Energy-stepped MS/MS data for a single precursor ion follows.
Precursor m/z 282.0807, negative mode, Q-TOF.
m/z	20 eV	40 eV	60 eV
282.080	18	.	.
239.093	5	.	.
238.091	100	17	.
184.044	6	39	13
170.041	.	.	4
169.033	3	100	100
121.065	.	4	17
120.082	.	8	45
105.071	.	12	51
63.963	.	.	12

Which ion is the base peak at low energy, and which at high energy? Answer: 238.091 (C12H16NO2S-) and 169.033 (C8H9O2S-), respectively.
How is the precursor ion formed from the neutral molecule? [M-H]-. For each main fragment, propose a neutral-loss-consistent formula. 238.091 C12H16NO2S-, 184.044 C8H10NO2S-, 169.033 C8H9O2S-, 105.071 C8H9-, 63.963 O2S-. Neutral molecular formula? C13H17NO4S. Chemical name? 1-(3,4-dimethylbenzenesulfonyl)pyrrolidine-3-carboxylic acid. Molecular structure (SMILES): Cc1ccc(S(=O)(=O)N2CCC(C(=O)O)C2)cc1C.
